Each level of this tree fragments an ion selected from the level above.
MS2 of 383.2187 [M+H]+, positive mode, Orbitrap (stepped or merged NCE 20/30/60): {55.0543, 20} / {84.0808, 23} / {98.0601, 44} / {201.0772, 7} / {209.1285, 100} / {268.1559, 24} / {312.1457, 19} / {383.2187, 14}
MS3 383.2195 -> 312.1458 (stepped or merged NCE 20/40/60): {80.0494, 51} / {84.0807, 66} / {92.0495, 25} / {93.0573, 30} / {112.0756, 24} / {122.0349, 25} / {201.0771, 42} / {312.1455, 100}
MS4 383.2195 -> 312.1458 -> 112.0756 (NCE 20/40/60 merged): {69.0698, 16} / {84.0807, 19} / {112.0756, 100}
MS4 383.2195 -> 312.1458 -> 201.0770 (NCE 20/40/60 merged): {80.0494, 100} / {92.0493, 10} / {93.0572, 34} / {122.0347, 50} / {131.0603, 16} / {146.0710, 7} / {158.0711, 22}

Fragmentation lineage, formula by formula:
C20H27N6O2+ -(C4H9N)-> C16H18N5O2+ -(C10H8N4O)-> C6H10NO+
C20H27N6O2+ -(C4H9N)-> C16H18N5O2+ -(C6H9NO)-> C10H9N4O+
Which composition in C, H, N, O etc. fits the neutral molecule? C20H26N6O2. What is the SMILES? O=C(Nc1cnn(Cc2ccncc2)c1)C1CCCN(C(=O)N2CCCC2)C1.
